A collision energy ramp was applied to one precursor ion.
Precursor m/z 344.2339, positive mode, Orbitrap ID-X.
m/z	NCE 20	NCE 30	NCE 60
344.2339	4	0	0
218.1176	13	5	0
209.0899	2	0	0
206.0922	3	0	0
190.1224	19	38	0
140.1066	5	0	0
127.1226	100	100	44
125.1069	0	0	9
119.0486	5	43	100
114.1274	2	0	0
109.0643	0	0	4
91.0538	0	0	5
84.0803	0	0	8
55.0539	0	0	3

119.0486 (C8H7O+) becomes the base peak at high energy, while 127.1226 (C7H15N2+) holds that role at low energy.
Adduct: [M+H]+
Fragments: 218.1176 C13H16NO2+; 190.1224 C12H16NO+; 127.1226 C7H15N2+; 119.0486 C8H7O+
Formula: C20H29N3O2
Smiles: Cc1ccc(C(=O)NC(C(=O)N2CCN3CCCC3C2)C(C)C)cc1
